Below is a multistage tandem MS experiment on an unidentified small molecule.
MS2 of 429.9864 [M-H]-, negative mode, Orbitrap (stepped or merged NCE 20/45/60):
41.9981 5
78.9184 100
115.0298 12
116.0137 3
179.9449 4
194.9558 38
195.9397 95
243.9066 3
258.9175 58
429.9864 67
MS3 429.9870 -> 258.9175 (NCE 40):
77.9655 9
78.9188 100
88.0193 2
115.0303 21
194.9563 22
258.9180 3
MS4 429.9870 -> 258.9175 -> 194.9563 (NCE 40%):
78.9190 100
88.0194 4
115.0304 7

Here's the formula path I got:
C18H13BrN3O3S- -(C11H9NO)-> C7H4BrN2O2S-
Formula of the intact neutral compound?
C18H14BrN3O3S
2D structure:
Cc1cccc2c(CC(=O)NS(=O)(=O)c3cc(Br)cc(C#N)c3)c[nH]c12
